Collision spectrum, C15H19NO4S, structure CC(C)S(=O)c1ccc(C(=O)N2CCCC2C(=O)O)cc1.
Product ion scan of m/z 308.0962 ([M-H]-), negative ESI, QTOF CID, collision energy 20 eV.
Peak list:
123.9990;0.024
125.0072;0.064
151.9931;0.191
167.0523;0.025
176.0524;0.035
188.0707;0.045
194.0639;0.025
204.0485;0.063
205.0562;0.032
220.0442;0.102
221.0522;0.283
222.0594;0.157
265.0398;0.058
266.0501;1.000
308.0970;0.075
